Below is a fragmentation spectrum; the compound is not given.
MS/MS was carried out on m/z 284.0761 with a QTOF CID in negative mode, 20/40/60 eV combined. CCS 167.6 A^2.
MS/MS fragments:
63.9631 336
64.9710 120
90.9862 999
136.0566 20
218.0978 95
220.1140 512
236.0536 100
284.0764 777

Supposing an [M-H]- ion, M works out to 284.0761 + 1.0073 = 285.0834 Da.
Q: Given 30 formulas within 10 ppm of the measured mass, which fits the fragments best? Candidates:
C13H16FNO3S -0.4 ppm, 100%
C7H17FN5O2PS +3.2 ppm, 100%
C16H15NO2S +3.6 ppm, 100%
C10H17F2NO4S -4.4 ppm, 99%
C8H19N3O4S2 +5.9 ppm, 100%
The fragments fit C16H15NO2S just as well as C13H16FNO3S, but the true formula is C13H16FNO3S (-0.4 ppm, RDBE 6).
Main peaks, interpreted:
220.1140 C13H15FNO-, loss of sulfur dioxide (O2S)
218.0978 C13H13FNO-, loss of H2O2S
90.9862 C2H3O2S-, loss of C11H12FNO
64.9710 HO2S-, loss of C13H14FNO
63.9631 O2S-, loss of C13H15FNO
Substructures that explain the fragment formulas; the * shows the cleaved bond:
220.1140 *CCC(C*)C(=O)NCc1ccc(F)c(C)c1
218.0978 *CCC(C*)C(=O)NCc1ccc(F)c(C)c1
All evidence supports C13H16FNO3S with the connectivity Cc1cc(CNC(=O)C2CCS(=O)(=O)C2)ccc1F.
